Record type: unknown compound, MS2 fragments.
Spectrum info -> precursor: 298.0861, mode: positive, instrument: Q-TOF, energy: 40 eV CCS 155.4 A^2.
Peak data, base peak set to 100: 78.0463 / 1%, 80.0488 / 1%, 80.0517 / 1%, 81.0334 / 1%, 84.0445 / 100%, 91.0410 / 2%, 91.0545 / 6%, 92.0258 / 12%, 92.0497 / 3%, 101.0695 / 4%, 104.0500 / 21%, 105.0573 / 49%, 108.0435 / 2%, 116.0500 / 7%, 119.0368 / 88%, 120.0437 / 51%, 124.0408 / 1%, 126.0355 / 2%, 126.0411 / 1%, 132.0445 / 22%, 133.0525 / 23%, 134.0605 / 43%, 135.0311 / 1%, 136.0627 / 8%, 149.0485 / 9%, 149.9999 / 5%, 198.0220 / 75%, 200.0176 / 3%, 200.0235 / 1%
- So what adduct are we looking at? [M+H]+
- Monoisotopic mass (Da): 297.0783
- What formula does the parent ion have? C12H16N3O4S+
- Formula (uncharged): C12H15N3O4S
- Key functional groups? amide; lactam; aniline nitrogen; sulfonamide; benzene ring
- SMILES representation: O=S(C)(=O)Nc1ccccc1C(=O)NC1CNC(=O)C1
